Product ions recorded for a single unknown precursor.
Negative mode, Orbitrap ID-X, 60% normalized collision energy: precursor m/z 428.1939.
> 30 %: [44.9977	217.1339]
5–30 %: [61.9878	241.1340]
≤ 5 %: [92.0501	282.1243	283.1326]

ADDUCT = [M+HCOO]-
FORMULA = C20H25N5O3
SMILES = c1cc(NC(=O)c2cn(C3CCOC3)nn2)ccc1C(=O)N1CCCCCC1
NAME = N-[4-(azepane-1-carbonyl)phenyl]-1-(oxolan-3-yl)-1H-1,2,3-triazole-4-carboxamide
